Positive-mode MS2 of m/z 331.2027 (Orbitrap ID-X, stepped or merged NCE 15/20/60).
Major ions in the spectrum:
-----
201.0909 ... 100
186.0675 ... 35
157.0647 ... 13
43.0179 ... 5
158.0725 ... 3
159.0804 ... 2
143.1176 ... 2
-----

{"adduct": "[M+H]+", "formula": "C19H26N2O3", "smiles": "CC(O)c1ccc(-c2ccc(CNCCN3CCOCC3)o2)cc1", "name": "1-{4-[5-({[2-(morpholin-4-yl)ethyl]amino}methyl)furan-2-yl]phenyl}ethanol"}
